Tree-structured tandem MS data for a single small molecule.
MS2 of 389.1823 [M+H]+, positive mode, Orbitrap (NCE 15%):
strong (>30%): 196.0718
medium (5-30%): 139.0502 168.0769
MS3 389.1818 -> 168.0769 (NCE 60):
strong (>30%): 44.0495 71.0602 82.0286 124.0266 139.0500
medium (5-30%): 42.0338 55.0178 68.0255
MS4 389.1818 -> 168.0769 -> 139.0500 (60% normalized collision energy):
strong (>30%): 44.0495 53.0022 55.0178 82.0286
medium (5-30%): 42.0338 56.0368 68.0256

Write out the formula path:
C19H25N4O5+ -(C12H15NO3)-> C7H10N3O2+ -(CH3N)-> C6H7N2O2+
FORMULA	C19H24N4O5
SMILES	C(CC)COC(=O)c1ccc(NC(=O)CNC(=O)c2cn(C)nc2OC)cc1
